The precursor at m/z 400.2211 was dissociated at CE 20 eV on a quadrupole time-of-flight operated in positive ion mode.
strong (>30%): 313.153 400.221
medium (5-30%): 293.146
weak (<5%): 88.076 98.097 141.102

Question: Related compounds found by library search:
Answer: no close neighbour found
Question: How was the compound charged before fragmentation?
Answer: [M+H]+
Question: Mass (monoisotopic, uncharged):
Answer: 399.2134
Question: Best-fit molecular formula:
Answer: C20H28F3N3O2
Question: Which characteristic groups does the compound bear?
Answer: tertiary amine; urea; benzene ring; piperidine; morpholine; trifluoromethyl
Question: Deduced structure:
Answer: CC(NC(=O)N1CCC(C)(N2CCOCC2)CC1)c1ccccc1C(F)(F)F
Question: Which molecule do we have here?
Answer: 4-methyl-4-(morpholin-4-yl)-N-{1-[2-(trifluoromethyl)phenyl]ethyl}piperidine-1-carboxamide
